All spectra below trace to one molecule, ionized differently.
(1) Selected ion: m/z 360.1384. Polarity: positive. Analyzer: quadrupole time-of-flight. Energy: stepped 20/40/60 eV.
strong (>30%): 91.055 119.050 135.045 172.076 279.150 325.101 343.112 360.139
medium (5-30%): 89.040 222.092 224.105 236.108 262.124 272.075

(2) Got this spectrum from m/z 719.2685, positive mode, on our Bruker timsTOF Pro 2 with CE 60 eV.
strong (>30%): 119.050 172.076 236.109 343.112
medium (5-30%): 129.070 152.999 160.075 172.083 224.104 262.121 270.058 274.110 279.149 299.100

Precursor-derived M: 359.1311 from 360.1384 as [M+H]+, 359.1306 from 719.2685 as [2M+H]+.
1. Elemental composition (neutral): C18H21N3O3S
2. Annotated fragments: from the [2M+H]+ precursor, 270.058 C15H12NO2S+; 119.050 C8H7O+
3. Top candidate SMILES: Cc1ccc(NC(=O)c2cccc(CN)c2)cc1S(=O)(=O)NC1CC1
